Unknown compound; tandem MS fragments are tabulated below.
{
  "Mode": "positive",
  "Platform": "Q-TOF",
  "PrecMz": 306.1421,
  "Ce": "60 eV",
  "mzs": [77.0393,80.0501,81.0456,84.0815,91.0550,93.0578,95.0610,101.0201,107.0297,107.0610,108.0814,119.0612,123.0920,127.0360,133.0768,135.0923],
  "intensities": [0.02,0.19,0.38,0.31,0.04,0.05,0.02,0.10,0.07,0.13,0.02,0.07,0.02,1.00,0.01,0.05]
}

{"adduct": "[M+H]+", "formula": "C16H17F2N3O", "smiles": "O=C(Cc1ccc(F)c(F)c1)N1CCCCC1c1cn[nH]c1"}
